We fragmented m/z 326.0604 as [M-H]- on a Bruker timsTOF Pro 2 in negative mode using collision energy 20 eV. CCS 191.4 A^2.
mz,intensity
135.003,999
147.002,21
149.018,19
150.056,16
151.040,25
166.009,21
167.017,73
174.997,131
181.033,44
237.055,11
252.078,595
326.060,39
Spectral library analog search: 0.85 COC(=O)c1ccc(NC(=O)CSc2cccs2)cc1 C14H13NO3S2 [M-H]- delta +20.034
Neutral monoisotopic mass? 327.0678
Which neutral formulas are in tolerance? C16H13N3O3S (-0.3 ppm), C11H20Cl2N3O2P (+2.0 ppm), C13H23Cl2NS2 (+8.5 ppm); 76 CHNOPSFCl formulas within 10 ppm
Elemental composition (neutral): C16H13N3O3S
Structure, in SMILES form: O=C(CSc1cc(C#N)ccn1)NC(=O)c1ccc(OC)cc1
